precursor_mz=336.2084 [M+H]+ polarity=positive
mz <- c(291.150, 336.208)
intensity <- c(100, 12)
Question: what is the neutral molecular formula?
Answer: C21H25N3O
Question: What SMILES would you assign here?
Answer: Cc1cccc(CC(=O)N(CCN(C)C)Cc2cccc(C#N)c2)c1
Question: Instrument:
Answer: Bruker timsTOF Pro 2
Question: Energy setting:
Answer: 20 eV
